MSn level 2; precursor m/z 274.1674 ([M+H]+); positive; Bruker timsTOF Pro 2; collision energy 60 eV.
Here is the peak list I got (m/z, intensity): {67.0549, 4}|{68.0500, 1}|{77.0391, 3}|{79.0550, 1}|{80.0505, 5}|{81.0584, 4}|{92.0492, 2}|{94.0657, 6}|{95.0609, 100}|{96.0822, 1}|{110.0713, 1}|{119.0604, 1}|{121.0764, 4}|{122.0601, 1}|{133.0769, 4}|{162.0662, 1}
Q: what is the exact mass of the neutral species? 273.1590. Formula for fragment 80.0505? C5H6N+. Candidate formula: C14H19N5O. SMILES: Cc1ncc(C(=O)NCc2cnn(C)c2)c(C(C)C)n1.
